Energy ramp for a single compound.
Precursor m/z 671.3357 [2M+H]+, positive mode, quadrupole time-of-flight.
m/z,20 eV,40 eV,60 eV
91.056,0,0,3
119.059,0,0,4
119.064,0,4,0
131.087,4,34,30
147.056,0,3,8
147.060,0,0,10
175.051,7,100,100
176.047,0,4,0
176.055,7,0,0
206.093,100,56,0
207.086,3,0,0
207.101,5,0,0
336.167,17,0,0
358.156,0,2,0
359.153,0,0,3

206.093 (C10H12N3O2+) is most intense at low collision energy but is overtaken by 175.051 (C9H7N2O2+) at high collision energy.
fragments: 206.093 C10H12N3O2+, 175.051 C9H7N2O2+, 131.087 C10H11+
formula: C20H21N3O2
name: 2-(3-cyano-4-methyl-2-oxo-1,2-dihydropyridin-1-yl)-N-methyl-N-(1,2,3,4-tetrahydronaphthalen-1-yl)acetamide
smiles: N(C)(C(=O)Cn1ccc(C)c(C#N)c1=O)C1CCCc2ccccc21
